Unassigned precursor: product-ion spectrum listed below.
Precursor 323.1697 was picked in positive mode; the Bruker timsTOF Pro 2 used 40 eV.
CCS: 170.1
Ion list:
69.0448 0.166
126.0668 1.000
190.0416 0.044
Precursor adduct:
[M+H]+
What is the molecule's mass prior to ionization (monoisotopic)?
322.1617
What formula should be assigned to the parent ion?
C13H22F3N4O2+
Candidate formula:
C13H21F3N4O2
Calculate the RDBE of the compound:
4
Functional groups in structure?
amide, trifluoromethyl
Annotated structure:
Cc1nn(CC(=O)N(CC(C)(C)C)CC(F)(F)F)c(=O)n1C
